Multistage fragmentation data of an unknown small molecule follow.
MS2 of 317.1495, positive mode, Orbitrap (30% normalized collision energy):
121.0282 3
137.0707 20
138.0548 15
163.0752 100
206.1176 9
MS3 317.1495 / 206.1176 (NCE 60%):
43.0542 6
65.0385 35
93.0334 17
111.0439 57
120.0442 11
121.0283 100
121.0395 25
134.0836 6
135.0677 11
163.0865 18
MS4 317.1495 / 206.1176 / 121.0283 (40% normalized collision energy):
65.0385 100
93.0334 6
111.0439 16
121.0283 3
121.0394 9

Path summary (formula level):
C17H21N2O4+, minus C5H5NO2 gives C12H16NO2+, minus C5H11N gives C7H5O2+
Q: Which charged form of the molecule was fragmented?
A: [M+H]+
Q: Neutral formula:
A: C17H20N2O4
Q: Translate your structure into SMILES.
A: CCCOc1cccc(C(=O)NCCNC(=O)c2ccco2)c1
